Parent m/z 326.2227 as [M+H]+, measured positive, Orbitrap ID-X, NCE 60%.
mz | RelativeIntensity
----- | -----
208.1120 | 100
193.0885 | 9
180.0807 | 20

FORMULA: C20H27N3O
SMILES: CCn1c2ccccc2c2cc(CNCCNCC(C)O)ccc21
